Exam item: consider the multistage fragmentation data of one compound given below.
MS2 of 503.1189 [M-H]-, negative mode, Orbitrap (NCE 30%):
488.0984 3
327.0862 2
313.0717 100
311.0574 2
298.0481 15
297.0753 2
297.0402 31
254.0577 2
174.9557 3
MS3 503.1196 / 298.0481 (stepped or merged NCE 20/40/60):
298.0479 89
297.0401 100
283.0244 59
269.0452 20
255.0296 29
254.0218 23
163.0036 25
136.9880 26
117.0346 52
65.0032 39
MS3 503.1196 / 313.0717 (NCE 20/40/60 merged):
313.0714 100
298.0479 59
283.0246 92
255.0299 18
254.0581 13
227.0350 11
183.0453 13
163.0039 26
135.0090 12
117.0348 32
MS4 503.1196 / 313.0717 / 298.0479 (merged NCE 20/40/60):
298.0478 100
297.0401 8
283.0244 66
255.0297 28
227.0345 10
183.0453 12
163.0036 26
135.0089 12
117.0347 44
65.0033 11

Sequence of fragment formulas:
C24H23O12-, minus C8H13O6 gives C16H10O6-
C24H23O12-, minus C7H10O6 gives C17H13O6-, minus CH3 gives C16H10O6-
{"formula": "C24H24O12", "class": "Phenylpropanoids and polyketides > Flavonoids", "name": "Comanthosid A", "smiles": "COC(=O)C1OC(Oc2cc3oc(-c4ccc(OC)cc4)cc(=O)c3c(O)c2OC)C(O)C(O)C1O", "reported_from": "Comanthosphace japonica"}
